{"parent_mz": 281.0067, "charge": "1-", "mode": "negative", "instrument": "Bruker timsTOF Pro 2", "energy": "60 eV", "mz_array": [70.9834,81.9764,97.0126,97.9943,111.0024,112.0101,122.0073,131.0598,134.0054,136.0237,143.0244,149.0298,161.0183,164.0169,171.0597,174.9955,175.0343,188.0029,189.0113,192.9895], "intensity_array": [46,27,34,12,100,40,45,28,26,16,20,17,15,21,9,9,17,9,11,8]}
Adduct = [M-H]-
Neutral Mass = 282.0133
Precursor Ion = C11H9N2O3S2-
Fragments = 122.0073 C6H4NS-; 112.0101 C4H4N2S-; 111.0024 C4H3N2S-
Formula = C11H10N2O3S2
Rdbe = 8
Groups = carboxylic acid; amide; thiophene; thiazole
Smiles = Cc1cscc1C(=O)NCc1nc(C(=O)O)cs1
